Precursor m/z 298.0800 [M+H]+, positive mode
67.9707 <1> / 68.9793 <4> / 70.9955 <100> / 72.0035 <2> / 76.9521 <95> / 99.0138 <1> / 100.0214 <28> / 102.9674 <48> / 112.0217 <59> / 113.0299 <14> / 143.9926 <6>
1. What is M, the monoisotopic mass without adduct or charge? 297.0718
2. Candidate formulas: C11H15N5OS2 (+3.1 ppm), C8H11ClF3N7 (+3.6 ppm), C9H12N7O3P (-4.0 ppm), C7H12F5N3O4 (-7.0 ppm), C12H18Cl2FNO2 (+9.6 ppm); 45 CHNOPSFCl formulas within 10 ppm
3. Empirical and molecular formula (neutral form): C11H15N5OS2
4. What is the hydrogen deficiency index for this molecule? 7
5. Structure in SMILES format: Cc1nc(CSc2nnnn2C2CCOCC2)cs1
6. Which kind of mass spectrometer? Bruker timsTOF Pro 2
7. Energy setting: 60 eV
8. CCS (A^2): 168.6
